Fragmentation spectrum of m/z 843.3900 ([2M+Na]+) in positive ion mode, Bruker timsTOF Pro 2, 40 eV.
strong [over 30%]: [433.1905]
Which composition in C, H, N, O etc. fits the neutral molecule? C24H27FN2O3
Ion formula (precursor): C48H54F2N4NaO6+
